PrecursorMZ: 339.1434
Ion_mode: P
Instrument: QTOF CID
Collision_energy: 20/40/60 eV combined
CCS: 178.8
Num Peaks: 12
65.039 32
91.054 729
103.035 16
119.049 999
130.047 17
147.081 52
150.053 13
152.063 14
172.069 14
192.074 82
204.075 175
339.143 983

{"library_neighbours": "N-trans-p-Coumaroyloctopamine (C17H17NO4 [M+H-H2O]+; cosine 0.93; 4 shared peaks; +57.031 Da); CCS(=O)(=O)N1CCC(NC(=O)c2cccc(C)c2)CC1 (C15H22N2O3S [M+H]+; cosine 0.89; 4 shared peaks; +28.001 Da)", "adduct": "[M+H]+", "formula": "C16H17F3N4O", "groups": "amide, benzene ring, trifluoromethyl", "smiles": "Cc1cccc(C(=O)NCc2nnc3n2CCC(C(F)(F)F)C3)c1"}
